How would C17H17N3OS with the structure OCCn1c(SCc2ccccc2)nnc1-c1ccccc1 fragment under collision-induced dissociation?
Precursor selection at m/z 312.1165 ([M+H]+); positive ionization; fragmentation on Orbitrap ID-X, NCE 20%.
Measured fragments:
strong (>30%): 312.1165 [C17H18N3OS+]
medium (5-30%): 91.0537 [C7H7+]
weak (<5%): 121.0642 268.0903 [C15H14N3S+]
